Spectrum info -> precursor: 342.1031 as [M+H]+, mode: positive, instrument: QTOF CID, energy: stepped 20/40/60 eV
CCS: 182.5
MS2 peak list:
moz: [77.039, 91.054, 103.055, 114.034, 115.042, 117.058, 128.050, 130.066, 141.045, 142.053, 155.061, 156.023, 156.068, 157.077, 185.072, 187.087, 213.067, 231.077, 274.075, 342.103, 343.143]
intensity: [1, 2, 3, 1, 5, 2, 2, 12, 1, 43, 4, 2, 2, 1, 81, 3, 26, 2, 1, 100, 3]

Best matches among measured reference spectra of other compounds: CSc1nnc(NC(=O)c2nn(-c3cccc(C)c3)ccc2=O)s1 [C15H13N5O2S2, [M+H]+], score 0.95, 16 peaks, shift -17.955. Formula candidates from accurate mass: C13H14ClF2N7 (-2.7 ppm), C16H21ClNO3P (+3.1 ppm), C16H15N5O2S (+3.5 ppm), C10H18Cl2FN7O (+7.1 ppm), C13H11N9O3 (-7.8 ppm); 80 CHNOPSFCl formulas within 10 ppm. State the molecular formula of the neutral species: C16H15N5O2S. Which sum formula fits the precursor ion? C16H16N5O2S+. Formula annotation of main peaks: 213.067 C12H9N2O2+; 185.072 C11H9N2O+; 142.053 C9H6N2+. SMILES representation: CCc1nnc(NC(=O)c2nn(-c3cccc(C)c3)ccc2=O)s1.
